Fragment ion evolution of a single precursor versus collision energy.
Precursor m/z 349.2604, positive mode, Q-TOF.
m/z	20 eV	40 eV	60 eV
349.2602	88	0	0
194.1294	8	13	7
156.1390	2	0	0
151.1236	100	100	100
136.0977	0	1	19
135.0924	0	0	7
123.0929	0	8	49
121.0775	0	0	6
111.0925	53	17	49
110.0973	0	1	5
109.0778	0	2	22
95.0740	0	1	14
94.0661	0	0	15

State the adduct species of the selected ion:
[M+H]+
Assign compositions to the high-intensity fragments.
194.1294 C10H16N3O+; 151.1236 C9H15N2+; 123.0929 C7H11N2+; 111.0925 C6H11N2+; 109.0778 C6H9N2+; 95.0740 C6H9N+; 94.0661 C6H8N+
Suggest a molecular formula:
C19H32N4O2
Predicted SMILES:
CCOC1CC(NC(=O)NC(CC)c2c(C)nn(C)c2C)C12CCC2
